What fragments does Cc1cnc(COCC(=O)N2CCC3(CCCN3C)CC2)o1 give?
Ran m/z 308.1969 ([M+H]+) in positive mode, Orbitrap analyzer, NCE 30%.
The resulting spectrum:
BEGIN PEAKS
1) 96.044; 100 [C5H6NO+]
2) 154.050; 49 [C7H8NO3+]
3) 213.160; 38 [C11H21N2O2+]
4) 155.118; 38 [C8H15N2O+]
5) 263.139; 21 [C14H19N2O3+]
6) 308.198; 20 [C16H26N3O3+]
7) 72.044; 18 [C3H6NO+]
8) 110.060; 17 [C6H8NO+]
END PEAKS
